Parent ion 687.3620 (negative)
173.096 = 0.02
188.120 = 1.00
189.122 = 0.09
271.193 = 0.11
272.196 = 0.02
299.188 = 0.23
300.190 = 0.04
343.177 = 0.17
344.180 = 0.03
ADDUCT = [2M-H]-
NEUTRAL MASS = 344.1848
FORMULA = C18H24N4O3
SMILES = Cc1nn(C)c2nc(C(C)C)cc(C(=O)NC3(C(=O)O)CCCC3)c12
INSTRUMENT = Bruker timsTOF Pro 2
COLLISION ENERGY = 60 eV
CCS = 262.1
